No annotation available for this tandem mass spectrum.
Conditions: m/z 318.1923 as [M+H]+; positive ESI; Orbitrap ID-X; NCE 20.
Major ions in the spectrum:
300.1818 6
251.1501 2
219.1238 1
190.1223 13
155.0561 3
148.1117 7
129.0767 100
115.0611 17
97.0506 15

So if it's [M+H]+, the molecule itself is 318.1923 - 1.0073 = 317.1850 Da.
A 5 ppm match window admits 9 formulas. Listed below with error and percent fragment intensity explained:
C16H23N5O2 -0.5 ppm, 100%
C8H25ClFN9O -1.4 ppm, 9%
C11H24ClN9 +2.2 ppm, 23%
C13H24FN5O3 -4.1 ppm, 90%
Fragment-based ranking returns C16H23N5O2; error = -0.5 ppm, RDBE = 8.
What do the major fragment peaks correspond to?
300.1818 C16H22N5O+, loss of water (H2O)
190.1223 C12H16NO+, loss of C4H8N4O
148.1117 C10H14N+, loss of C6H10N4O2
129.0767 C4H9N4O+, loss of C12H15NO
115.0611 C3H7N4O+, loss of C13H17NO
97.0506 C3H5N4+, loss of C13H19NO2
Solution: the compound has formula C16H23N5O2 and SMILES COCc1nc(NC(=O)CC2(n3cccc3)CCCCC2)n[nH]1.
